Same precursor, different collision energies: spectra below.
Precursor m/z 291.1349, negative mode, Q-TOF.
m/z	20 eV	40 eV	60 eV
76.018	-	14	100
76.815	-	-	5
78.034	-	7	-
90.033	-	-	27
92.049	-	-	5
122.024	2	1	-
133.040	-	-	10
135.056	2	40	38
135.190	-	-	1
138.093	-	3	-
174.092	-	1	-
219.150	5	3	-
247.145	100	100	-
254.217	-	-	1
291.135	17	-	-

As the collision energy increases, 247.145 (C14H19N2O2-) gives way to 76.018 (C5H2N-) as the dominant ion.
1. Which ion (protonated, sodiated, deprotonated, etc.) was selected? [M-H]-
2. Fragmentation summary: 247.145 C14H19N2O2-, 135.056 C7H7N2O-, 133.040 C7H5N2O-, 76.018 C5H2N-
3. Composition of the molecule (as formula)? C15H20N2O4
4. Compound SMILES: CN(CCC1CCOCC1)C(=O)c1ccc(C(=O)O)cn1
